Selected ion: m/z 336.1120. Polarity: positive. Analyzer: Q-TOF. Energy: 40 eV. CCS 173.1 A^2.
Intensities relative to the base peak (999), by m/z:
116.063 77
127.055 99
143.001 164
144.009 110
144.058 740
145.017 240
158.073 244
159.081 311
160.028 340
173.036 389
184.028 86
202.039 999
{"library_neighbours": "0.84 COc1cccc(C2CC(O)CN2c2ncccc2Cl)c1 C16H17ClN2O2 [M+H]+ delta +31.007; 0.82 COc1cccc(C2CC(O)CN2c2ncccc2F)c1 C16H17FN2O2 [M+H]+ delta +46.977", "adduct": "[M+H]+", "neutral_mass": "335.1037", "candidate_formulas": "C9H18ClN9OS (+1.1 ppm), C16H18ClN3O3 (+3.1 ppm), C10H19F2NO9 (+5.8 ppm); 74 CHNOPSFCl formulas within 10 ppm", "formula": "C16H18ClN3O3", "groups": "alcohol, methoxy, benzene ring, pyrrolidine, pyrimidine, aryl chloride", "name": "1-(5-chloro-2-methoxypyrimidin-4-yl)-5-(3-methoxyphenyl)pyrrolidin-3-ol", "smiles": "n1c(OC)ncc(Cl)c1N1CC(O)CC1c1cccc(OC)c1"}
